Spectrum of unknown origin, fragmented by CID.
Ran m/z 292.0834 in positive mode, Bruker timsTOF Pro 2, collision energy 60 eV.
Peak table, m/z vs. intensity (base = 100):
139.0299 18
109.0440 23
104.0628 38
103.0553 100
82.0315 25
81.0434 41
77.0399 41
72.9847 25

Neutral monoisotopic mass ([M+H]+): 292.0834 - 1.0073 = 291.0761 Da
10 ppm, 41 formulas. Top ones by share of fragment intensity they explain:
C7H11ClFN9O +0.7 ppm, 87%
C13H14N3O3P -4.0 ppm, 87%
C14H14ClN3O2 -4.6 ppm, 87%
C8H14N5O5P +9.9 ppm, 87%
C12H13N5O2S -9.9 ppm, 87%
No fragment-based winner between C14H14ClN3O2 and C13H14N3O3P; C14H14ClN3O2 is assigned (-4.6 ppm, RDBE 9).
Which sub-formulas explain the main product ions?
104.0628 C8H8+, loss of C6H7ClN3O2
103.0553 C8H7+, loss of C6H8ClN3O2
77.0399 C6H5+, loss of C8H10ClN3O2; phenyl
Final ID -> COc1ccc(C(=O)NC(C)c2cccc(Cl)c2)nn1 | C14H14ClN3O2
